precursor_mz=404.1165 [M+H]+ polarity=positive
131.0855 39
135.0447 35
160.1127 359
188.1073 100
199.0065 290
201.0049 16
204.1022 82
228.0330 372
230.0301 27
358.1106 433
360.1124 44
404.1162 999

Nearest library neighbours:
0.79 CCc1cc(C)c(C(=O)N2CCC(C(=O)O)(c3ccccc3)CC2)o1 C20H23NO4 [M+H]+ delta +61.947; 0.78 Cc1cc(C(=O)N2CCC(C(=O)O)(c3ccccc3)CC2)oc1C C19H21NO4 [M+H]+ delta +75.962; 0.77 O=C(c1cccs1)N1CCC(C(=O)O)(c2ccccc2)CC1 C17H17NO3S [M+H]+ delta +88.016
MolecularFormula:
C20H21NO6S
Can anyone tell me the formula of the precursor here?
C20H22NO6S+
Assign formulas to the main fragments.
358.1106 C19H20NO4S+, 228.0330 C9H10NO4S+, 160.1127 C11H14N+
Neutral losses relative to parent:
CH2O2 (formic acid (or H2O + CO)) to 358.1106
Q: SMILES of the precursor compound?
O=C(O)C1(c2ccccc2)CCN(S(=O)(=O)c2ccc3c(c2)OCCO3)CC1
MS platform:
Bruker timsTOF Pro 2
Which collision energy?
20 eV
Collision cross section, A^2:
192.2
